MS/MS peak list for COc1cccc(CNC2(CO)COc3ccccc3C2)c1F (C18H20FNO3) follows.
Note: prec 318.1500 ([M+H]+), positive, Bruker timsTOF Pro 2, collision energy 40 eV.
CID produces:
strong (>30%): 139.0559 [C8H8FO+]
medium (5-30%): 133.0655 109.0454 [C7H6F+] 105.0705 107.0498
weak (<5%): 91.0549 96.0376 [C6H5F+] 145.0654 77.0395 124.0324 [C7H5FO+] 105.0339 [C7H5O+]
CCS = 171.0
